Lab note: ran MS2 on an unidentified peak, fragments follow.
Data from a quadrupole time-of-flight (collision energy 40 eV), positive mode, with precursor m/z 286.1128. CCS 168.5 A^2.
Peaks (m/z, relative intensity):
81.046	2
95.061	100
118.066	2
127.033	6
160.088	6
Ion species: [M+H]+
Monoisotopic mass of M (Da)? 285.1048
Precursor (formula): C14H16N5S+
Fragmentation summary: 160.088 C9H10N3+, 127.033 C5H7N2S+, 95.061 C5H7N2+
m/z 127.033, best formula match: C5H7N2S+
Proposed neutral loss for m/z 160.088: C5H6N2S
What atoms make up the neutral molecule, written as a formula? C14H15N5S
From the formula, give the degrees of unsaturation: 10
What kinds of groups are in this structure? thioether; benzene ring; imidazole
Structure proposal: Cc1ccc(-c2nnc(SCc3nccn3C)[nH]2)cc1
